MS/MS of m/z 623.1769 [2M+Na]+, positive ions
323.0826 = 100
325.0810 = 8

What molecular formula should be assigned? C16H16N2O2S. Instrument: Bruker timsTOF Pro 2. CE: 20/40/60 eV combined. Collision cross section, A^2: 246.7.
